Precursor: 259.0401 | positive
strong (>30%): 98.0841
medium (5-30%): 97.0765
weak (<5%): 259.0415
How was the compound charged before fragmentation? [M+H]+. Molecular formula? C11H12Cl2N2O. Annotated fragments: 98.0841 C5H10N2+; 97.0765 C5H9N2+. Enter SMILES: CC(Oc1c(Cl)cccc1Cl)C1=NCCN1. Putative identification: Lofexidine. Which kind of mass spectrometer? Orbitrap ID-X. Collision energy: 30% (normalized).
